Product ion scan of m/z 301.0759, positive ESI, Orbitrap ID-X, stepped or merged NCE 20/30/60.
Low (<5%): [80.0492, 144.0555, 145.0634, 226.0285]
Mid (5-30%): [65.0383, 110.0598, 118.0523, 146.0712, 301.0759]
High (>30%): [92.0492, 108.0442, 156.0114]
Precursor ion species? [M+H]+
What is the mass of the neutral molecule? 300.0681
Formulas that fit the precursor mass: C10H15ClF2N2O4 (-0.7 ppm), C14H12N4O2S (+1.8 ppm), C11H19ClFO4P (-2.4 ppm), C19H9FN2O (-4.2 ppm); 25 CHNOPSFCl formulas within 5 ppm
Identify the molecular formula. C14H12N4O2S
Functional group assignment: aniline nitrogen; sulfonamide; benzene ring
Structure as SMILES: Nc1ccc(S(=O)(=O)Nc2cnc3ccccc3n2)cc1
Known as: sulfaquinoxaline
